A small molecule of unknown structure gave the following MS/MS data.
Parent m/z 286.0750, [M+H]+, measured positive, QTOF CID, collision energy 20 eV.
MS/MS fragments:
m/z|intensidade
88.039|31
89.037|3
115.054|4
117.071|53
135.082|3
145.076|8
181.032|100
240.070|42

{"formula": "C12H15NO5S", "smiles": "O=C(O)C(CO)NS(=O)(=O)c1ccc2c(c1)CCC2", "name": "2-(2,3-dihydro-1H-indene-5-sulfonamido)-3-hydroxypropanoic acid"}
